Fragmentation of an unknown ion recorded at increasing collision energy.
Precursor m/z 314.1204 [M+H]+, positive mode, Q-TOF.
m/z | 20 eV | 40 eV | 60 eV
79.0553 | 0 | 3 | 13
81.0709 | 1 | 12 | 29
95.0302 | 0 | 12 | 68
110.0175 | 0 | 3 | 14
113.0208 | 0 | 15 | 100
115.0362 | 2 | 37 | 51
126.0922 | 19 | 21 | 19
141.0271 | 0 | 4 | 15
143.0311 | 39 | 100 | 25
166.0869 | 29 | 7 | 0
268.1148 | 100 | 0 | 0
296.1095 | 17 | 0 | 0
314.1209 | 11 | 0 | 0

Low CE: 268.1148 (C14H16F2NO2+) most intense. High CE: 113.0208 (C6H3F2+) most intense.
Fragments	296.1095 C15H16F2NO3+; 268.1148 C14H16F2NO2+; 143.0311 C7H5F2O+; 126.0922 C7H12NO+; 115.0362 C6H5F2+; 113.0208 C6H3F2+; 81.0709 C6H9+
Formula	C15H17F2NO4
Smiles	O=C(COc1ccc(F)cc1F)NC1CCC(C(=O)O)CC1
